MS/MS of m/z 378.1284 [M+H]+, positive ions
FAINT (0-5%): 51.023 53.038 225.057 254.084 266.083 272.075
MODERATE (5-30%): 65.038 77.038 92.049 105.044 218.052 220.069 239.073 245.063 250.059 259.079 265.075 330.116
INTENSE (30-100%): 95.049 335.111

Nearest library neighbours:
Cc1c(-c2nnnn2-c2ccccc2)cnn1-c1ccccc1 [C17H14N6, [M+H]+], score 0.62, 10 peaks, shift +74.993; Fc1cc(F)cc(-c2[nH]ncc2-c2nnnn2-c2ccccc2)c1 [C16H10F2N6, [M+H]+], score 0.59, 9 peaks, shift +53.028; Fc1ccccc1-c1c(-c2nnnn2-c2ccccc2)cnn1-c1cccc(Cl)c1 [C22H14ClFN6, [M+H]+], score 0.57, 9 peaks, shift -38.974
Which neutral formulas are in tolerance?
C16H14F3N7O (-0.2 ppm), C19H24NO3PS (-0.9 ppm), C10H24N3O10P (+3.2 ppm); 55 CHNOPSFCl formulas within 5 ppm
Formula:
C16H14F3N7O
Structure, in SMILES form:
FC(F)(F)c1nc(N2CCOCC2)ncc1-c1nnnn1-c1ccccc1
Which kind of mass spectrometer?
Orbitrap ID-X
Which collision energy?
60% (normalized)
